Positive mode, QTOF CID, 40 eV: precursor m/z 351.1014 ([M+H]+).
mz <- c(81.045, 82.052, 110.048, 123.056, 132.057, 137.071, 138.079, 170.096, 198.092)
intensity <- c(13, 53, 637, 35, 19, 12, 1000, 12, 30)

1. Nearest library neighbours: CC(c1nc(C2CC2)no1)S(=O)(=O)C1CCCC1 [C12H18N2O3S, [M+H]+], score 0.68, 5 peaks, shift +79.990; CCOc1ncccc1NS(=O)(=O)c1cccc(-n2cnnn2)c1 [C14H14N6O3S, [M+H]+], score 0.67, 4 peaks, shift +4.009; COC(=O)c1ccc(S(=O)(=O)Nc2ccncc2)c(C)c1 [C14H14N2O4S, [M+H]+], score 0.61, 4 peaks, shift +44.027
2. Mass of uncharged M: 350.0936
3. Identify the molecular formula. C16H18N2O5S
4. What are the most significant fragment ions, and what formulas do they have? 138.079 C7H10N2O+; 123.056 C6H7N2O+; 110.048 C5H6N2O+; 82.052 C4H6N2+
5. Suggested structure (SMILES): n1(CC)cccc(NS(=O)(=O)c2cc(C)c(C)c(C(=O)O)c2)c1=O
